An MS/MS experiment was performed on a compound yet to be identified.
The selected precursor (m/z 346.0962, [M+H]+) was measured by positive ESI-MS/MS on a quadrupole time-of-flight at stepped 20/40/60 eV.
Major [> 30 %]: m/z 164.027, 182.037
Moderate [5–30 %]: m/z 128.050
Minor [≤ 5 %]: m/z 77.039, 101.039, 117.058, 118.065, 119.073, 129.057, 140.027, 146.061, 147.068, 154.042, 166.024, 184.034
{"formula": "C17H16ClN3O3", "smiles": "CCNc1ccc(Cl)cc1C(=O)Nc1ccc2c(c1)OCC(=O)N2", "name": "5-chloro-2-(ethylamino)-N-(3-oxo-3,4-dihydro-2H-1,4-benzoxazin-7-yl)benzamide"}
